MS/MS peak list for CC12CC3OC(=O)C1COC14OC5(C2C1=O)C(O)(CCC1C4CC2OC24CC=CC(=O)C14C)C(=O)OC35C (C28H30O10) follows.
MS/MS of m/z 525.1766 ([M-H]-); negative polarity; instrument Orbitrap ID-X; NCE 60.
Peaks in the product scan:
mz[89.024] = 17
mz[95.050] = 15
mz[107.050] = 24
mz[109.029] = 12
mz[109.065] = 10
mz[121.065] = 24
mz[123.044] = 34
mz[129.019] = 35
mz[135.044] = 100
mz[147.081] = 28
mz[149.060] = 16
mz[149.096] = 29
mz[157.065] = 12
mz[163.076] = 12
mz[175.076] = 15
mz[193.086] = 28
